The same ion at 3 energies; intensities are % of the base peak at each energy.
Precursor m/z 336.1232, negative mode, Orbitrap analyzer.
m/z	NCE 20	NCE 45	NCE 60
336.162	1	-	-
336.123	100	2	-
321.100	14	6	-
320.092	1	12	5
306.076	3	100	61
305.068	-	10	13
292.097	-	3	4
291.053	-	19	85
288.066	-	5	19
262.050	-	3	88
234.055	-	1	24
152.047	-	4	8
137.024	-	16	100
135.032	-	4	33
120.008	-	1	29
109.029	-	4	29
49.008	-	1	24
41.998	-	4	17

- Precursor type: [M-H]-
- Major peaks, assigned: 321.100 C19H15NO4-; 320.092 C19H14NO4-; 306.076 C18H12NO4-; 305.068 C18H11NO4-; 288.066 C18H10NO3-; 41.998 CNO-
- Formula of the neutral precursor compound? C20H19NO4
- Can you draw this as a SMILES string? c1cccc2cc(NC(=O)c3cc(OC)c(OC)c(OC)c3)ccc12
